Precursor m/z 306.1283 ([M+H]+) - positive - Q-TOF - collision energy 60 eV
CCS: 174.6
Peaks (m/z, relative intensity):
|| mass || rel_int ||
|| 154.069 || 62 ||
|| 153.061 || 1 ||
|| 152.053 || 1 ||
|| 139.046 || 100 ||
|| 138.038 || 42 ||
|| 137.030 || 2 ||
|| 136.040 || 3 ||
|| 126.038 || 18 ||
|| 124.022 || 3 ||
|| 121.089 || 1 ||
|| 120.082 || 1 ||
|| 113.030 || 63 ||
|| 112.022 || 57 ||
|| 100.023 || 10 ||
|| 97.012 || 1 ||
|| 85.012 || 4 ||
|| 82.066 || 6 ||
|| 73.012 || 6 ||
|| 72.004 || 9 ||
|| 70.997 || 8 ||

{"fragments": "154.069 C8H12NS+; 139.046 C7H9NS+; 138.038 C7H8NS+; 136.040 C7H6NO2+; 126.038 C6H8NS+; 124.022 C6H6NS+; 100.023 C4H6NS+; 82.066 C5H8N+", "formula": "C15H19N3O2S", "rdbe": "8", "smiles": "CCC(C)(NC(=O)c1cc(C2CC2)on1)c1nc(C)cs1"}
